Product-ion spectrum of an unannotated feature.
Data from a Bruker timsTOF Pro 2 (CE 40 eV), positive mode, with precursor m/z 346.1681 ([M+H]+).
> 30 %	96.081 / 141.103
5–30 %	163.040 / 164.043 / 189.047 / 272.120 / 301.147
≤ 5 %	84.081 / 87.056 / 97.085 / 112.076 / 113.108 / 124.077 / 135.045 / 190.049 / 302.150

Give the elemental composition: C17H20FN5O2. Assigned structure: n1c(C(=O)NC2CCCN(CC(N)=O)C2)ccn1-c1ccc(F)cc1.
